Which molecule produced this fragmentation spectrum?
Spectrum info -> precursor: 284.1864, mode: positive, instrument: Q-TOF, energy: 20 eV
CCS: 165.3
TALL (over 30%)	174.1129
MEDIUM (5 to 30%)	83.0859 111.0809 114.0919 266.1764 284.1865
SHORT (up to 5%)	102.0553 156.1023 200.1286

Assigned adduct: [M+H]+. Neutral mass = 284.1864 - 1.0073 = 283.1791 Da.
Only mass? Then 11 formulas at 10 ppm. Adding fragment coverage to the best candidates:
C8H25N7O2S +0.3 ppm, 28%
C15H25NO4 +2.7 ppm, 100%
C9H26N5O3P +6.3 ppm, 93%
C8H22FN7O3 +8.1 ppm, 86%
Going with C15H25NO4 here - most fragments fit it, +2.7 ppm off, RDBE 4.
Assigned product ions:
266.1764 C15H24NO3+, loss of water (H2O)
174.1129 C8H16NO3+, loss of C7H10O
156.1023 C8H14NO2+, loss of C7H12O2
114.0919 C6H12NO+, loss of C9H14O3
111.0809 C7H11O+, loss of C8H15NO3
83.0859 C6H11+, loss of C9H15NO4
Output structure O=C(O)CCN(C(=O)C1CCCCC1)C1CCOCC1, formula C15H25NO4.
